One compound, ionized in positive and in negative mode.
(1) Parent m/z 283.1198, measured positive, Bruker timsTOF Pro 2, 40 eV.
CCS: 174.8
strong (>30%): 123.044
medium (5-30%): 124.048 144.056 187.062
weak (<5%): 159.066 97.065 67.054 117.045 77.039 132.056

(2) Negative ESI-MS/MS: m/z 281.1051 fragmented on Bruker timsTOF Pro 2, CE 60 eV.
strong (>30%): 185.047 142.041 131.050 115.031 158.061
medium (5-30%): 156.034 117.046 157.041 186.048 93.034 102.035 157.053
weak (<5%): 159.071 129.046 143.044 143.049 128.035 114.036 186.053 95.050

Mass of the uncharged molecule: 282.1125 from 283.1198 as [M+H]+, 282.1124 from 281.1051 as [M-H]-.
Question: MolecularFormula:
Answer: C15H14N4O2
Question: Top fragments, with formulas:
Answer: from the [M+H]+ precursor, 187.062 C9H7N4O+, 159.066 C8H7N4+, 144.056 C8H6N3+, 123.044 C7H7O2+, 97.065 C6H9O+
Question: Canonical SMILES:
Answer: Cc1cc(C)c(C(=O)Nc2cccc(-c3nnc[nH]3)c2)o1
